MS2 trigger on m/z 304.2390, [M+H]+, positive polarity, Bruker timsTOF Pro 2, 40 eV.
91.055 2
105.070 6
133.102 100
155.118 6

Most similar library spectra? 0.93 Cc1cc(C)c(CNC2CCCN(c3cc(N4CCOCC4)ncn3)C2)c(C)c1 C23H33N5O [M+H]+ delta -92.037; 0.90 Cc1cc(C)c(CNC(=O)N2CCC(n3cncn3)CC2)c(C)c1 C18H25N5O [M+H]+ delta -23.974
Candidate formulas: C18H29N3O (+2.2 ppm), C16H34NO2P (-3.3 ppm), C17H34ClNO (-3.9 ppm), C11H26FN9 (+7.3 ppm), C15H33N3OS (-8.9 ppm); 6 CHNOPSFCl formulas within 10 ppm
Predicted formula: C18H29N3O
SMILES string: Cc1cc(C)c(CNC(=O)N2CCC(CN(C)C)C2)c(C)c1
